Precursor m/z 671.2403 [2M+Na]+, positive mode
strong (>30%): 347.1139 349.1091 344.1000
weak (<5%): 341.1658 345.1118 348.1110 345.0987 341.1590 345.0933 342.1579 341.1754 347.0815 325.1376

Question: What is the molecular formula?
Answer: C16H21ClN2O3
Question: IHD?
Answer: 7
Question: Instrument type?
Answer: Bruker timsTOF Pro 2
Question: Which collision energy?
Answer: 20 eV
Question: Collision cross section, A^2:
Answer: 251.2
